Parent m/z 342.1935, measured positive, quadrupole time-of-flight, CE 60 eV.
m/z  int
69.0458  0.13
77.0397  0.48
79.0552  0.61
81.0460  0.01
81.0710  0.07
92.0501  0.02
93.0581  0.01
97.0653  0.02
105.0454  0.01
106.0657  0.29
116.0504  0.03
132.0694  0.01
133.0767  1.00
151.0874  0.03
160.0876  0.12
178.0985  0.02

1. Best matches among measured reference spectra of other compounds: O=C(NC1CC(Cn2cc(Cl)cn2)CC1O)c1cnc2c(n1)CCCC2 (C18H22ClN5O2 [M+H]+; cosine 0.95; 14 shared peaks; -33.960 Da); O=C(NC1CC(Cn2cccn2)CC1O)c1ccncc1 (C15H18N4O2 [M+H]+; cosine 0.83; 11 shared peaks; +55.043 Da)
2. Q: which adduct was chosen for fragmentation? [M+H]+
3. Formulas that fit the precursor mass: C12H29Cl2N7 (+0.2 ppm), C18H23N5O2 (+3.1 ppm), C15H24F5N3 (-8.3 ppm), C12H28ClN5O4 (+9.5 ppm); 30 CHNOPSFCl formulas within 10 ppm
4. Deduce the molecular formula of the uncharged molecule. C18H23N5O2
5. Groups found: amide, alcohol, pyrazole
6. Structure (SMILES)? O=C(NC1CC(Cn2cccn2)CC1O)c1cnc2c(n1)CCCC2
